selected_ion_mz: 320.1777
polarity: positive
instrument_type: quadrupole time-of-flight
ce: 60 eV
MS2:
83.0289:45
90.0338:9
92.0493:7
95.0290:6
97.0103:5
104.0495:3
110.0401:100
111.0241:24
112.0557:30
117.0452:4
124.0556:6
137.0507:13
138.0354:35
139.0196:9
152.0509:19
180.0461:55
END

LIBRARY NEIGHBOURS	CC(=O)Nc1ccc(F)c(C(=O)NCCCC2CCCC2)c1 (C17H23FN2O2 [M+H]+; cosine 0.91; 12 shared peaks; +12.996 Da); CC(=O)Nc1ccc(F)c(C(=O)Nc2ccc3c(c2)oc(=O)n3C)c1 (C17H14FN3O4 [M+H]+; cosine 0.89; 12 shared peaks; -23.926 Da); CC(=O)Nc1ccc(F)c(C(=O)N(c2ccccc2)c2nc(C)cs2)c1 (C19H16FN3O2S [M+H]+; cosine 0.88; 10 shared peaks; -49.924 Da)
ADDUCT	[M+H]+
FORMULA	C17H22FN3O2
PRECURSOR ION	C17H23FN3O2+
FRAGMENTS	180.0461 C9H7FNO2+, 138.0354 C7H5FNO+, 110.0401 C6H5FN+
SMILES	CC(=O)Nc1ccc(F)c(C(=O)N(CCC#N)CC(C)(C)C)c1
